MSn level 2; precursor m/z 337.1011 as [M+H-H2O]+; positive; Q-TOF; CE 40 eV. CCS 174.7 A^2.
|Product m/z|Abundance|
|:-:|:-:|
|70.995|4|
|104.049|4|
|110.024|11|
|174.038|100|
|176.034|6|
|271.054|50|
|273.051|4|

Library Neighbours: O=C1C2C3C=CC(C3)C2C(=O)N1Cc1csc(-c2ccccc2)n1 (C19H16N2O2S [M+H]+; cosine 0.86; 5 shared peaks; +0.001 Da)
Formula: C19H18N2O3S
Fragments: 271.054 C14H11N2O2S+, 174.038 C10H8NS+, 110.024 C5H4NO2+, 104.049 C7H6N+
Smiles: O=C(O)C1C2C=CC(C2)C1C(=O)NCc1csc(-c2ccccc2)n1
